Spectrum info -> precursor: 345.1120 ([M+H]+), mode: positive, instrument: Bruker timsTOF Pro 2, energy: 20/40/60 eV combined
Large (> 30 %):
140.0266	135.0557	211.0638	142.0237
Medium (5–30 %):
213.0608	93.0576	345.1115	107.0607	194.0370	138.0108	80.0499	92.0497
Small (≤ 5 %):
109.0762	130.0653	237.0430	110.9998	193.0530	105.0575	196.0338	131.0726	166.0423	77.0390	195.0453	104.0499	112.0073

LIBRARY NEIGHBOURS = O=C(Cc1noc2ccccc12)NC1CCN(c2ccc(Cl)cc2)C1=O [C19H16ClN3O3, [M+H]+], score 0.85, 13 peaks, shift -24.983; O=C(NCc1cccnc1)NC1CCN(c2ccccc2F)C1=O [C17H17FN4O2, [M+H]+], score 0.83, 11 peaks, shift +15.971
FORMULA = C17H17ClN4O2
SMILES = O=C(NCc1ccncc1)NC1CCN(c2ccc(Cl)cc2)C1=O
NAME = 3-[1-(4-chlorophenyl)-2-oxopyrrolidin-3-yl]-1-[(pyridin-4-yl)methyl]urea
